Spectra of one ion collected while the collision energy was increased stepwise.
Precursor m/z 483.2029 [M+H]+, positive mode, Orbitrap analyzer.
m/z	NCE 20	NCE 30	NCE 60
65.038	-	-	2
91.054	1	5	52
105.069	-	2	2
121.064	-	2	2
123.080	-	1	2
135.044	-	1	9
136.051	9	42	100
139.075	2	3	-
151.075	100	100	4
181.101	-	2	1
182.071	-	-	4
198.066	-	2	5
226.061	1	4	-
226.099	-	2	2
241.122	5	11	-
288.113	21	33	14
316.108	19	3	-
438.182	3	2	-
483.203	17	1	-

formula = C28H26N4O4
smiles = COc1cccc(CNC(=O)Cn2c3ccccc3c3ncn(Cc4ccccc4)c(=O)c32)c1OC
